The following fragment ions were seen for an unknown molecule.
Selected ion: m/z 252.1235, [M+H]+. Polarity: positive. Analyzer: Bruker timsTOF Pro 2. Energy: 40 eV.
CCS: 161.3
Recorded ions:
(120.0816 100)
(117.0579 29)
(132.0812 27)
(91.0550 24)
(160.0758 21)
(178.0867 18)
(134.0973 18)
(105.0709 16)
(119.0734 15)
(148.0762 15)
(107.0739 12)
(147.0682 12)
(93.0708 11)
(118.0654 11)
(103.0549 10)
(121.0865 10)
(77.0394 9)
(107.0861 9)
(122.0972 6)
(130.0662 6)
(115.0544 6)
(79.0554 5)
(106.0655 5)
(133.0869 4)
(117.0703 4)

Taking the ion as [M+H]+, the neutral mass is 252.1235 - 1.0073 = 251.1162 Da.
Mass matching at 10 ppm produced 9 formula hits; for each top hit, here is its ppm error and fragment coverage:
C13H17NO4 +1.9 ppm, 100%
C14H13N5 -3.5 ppm, 92%
C7H18N5O3P +6.0 ppm, 91%
C11H14FN5O -8.0 ppm, 97%
Of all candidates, C13H17NO4 explains the product ions best (+1.9 ppm, RDBE 6).
Formulas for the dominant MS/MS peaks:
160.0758 C10H10NO+, loss of C3H8O3
132.0812 C9H10N+, loss of C4H8O4
120.0816 C8H10N+, loss of C5H8O4
117.0579 C8H7N+, loss of C5H11O4
91.0550 C7H7+, loss of C6H11NO4
Fragment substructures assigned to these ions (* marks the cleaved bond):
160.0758 *CC(=O)Nc1cc(*)c(C)cc1C
120.0816 *Nc1cc(*)c(C)cc1C
117.0579 *Nc1cc(*)c(C)cc1C
On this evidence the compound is 5-(2-ethoxyacetamido)-2,4-dimethylbenzoic acid (C13H17NO4), SMILES Cc1cc(C)c(C(=O)O)cc1NC(=O)COCC.
